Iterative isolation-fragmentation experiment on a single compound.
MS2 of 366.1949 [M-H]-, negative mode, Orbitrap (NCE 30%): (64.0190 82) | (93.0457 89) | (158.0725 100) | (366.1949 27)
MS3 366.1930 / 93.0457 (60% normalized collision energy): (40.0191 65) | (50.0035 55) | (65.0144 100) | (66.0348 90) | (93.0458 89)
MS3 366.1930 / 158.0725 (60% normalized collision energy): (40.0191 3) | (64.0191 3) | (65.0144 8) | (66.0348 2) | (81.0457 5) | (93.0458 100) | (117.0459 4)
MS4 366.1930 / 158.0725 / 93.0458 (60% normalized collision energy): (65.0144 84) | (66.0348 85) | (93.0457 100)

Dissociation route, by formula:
C20H24N5O2-, minus C15H19N3O2 gives C5H5N2-
C20H24N5O2-, minus C11H16N2O2 gives C9H8N3-, minus C4H3N gives C5H5N2-
1. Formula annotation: C20H25N5O2
2. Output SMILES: Cc1c(C(=O)NC2CCN(C(=O)C3CC3)CC2C)cnn1-c1ccncc1
3. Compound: N-(1-cyclopropanecarbonyl-3-methylpiperidin-4-yl)-5-methyl-1-(pyridin-4-yl)-1H-pyrazole-4-carboxamide
